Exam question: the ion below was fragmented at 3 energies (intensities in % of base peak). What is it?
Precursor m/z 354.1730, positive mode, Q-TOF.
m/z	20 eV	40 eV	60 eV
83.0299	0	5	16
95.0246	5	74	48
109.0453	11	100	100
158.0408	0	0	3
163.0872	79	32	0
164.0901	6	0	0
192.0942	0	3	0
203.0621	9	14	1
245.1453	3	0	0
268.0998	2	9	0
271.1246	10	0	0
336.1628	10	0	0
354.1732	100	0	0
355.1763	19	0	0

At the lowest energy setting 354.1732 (C19H21FN5O+) is the base peak; at the highest, 109.0453 (C7H6F+) is.
Q: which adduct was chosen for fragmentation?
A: [M+H]+
Q: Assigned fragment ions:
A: 203.0621 C11H8FN2O+, 163.0872 C9H11N2O+, 109.0453 C7H6F+, 95.0246 C4H3N2O+
Q: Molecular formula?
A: C19H20FN5O
Q: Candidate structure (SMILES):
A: O=C(Nc1ccnn1Cc1ccccc1F)c1ccn(C2CCCC2)n1
Q: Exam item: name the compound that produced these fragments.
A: 1-cyclopentyl-N-{1-[(2-fluorophenyl)methyl]-1H-pyrazol-5-yl}-1H-pyrazole-3-carboxamide
